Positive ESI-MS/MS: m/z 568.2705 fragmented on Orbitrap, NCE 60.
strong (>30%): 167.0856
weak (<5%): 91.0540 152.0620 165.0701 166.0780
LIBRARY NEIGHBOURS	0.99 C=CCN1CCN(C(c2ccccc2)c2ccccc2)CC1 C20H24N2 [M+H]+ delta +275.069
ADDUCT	[M+H]+
FORMULA	C36H33N5O2
CLASS	Biphenyls and derivatives
SMILES	OCC(Cc1ccccc1)Nc1nc(Oc2ccc3c(c2)CCC3)nc2c1ncn2Cc1ccc(-c2ccccc2)cc1
NAME	QS11
